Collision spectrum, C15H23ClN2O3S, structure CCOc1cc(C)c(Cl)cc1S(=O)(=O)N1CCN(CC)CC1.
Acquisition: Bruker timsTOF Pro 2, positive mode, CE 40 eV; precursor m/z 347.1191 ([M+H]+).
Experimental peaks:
strong (>30%): 72.081 [C4H10N+] 99.092 [C5H11N2+]
medium (5-30%): 113.108 [C6H13N2+] 188.978 [C7H6ClO2S+] 84.081 [C5H10N+] 160.982 [C6H6ClOS+] 71.073 [C4H9N+]
weak (<5%): 70.065 [C4H8N+]
CCS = 179.2
